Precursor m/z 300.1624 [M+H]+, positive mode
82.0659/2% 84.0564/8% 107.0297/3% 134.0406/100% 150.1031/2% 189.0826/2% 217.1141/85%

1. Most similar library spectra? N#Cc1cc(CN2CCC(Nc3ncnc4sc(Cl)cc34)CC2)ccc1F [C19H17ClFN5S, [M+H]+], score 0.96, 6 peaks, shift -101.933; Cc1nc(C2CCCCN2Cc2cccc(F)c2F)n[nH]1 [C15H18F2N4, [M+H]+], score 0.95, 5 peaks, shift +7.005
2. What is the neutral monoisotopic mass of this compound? 299.1546
3. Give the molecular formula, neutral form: C16H18FN5
4. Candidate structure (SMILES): Cc1nc(C2CCCCN2Cc2ccc(C#N)cc2F)n[nH]1
5. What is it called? 3-fluoro-4-{[2-(5-methyl-1H-1,2,4-triazol-3-yl)piperidin-1-yl]methyl}benzonitrile
6. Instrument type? Bruker timsTOF Pro 2
7. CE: 40 eV
8. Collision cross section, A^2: 172.5
